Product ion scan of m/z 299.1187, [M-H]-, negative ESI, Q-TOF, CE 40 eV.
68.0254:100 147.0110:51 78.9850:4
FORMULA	C12H20N4O3S
FRAGMENTS	147.0110 C5H7O3S-, 78.9850 CH3O2S-, 68.0254 C2H2N3-
RDBE	5
SMILES	S(=O)(=O)(CCC)CC(=O)N1CCCC(n2cncn2)C1
